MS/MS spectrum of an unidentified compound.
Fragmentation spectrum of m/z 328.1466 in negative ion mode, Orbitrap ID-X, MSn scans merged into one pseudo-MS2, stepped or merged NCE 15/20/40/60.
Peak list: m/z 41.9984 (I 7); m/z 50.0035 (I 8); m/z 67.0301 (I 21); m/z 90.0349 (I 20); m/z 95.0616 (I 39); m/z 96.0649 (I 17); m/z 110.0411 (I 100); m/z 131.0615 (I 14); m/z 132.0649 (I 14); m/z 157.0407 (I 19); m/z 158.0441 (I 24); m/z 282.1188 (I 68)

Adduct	[M-H]-
Precursor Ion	C18H19FN3O2-
Formula	C18H20FN3O2
Groups	methoxy; aniline nitrogen; urea; benzene ring; pyrrolidine; aryl fluoride
Smiles	COc1ccccc1N1CCC(NC(=O)Nc2cccc(F)c2)C1
